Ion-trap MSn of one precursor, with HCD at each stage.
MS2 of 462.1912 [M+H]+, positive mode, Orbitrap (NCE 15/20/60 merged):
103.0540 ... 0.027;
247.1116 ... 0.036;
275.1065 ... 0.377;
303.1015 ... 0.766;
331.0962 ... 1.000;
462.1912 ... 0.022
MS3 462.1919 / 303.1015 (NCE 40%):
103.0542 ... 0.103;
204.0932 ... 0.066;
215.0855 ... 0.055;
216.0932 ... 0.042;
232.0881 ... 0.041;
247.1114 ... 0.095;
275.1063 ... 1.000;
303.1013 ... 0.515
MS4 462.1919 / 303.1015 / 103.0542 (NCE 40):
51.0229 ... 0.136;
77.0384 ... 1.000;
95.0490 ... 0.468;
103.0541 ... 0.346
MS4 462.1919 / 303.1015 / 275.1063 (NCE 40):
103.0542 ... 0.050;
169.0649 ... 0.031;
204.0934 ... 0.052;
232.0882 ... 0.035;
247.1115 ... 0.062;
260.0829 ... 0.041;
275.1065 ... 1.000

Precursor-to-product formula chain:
C27H28NO6+, minus C7H13NO3 gives C20H15O3+, minus CO gives C19H15O2+
Question: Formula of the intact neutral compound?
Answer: C27H27NO6
Question: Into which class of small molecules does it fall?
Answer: Organoheterocyclic compounds > Benzofurans
Question: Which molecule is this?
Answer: EiM07-29288
Question: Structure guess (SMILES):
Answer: Cc1oc2cc3oc(=O)c(CC(=O)NC(CC(C)C)C(=O)O)c(C)c3cc2c1-c1ccccc1
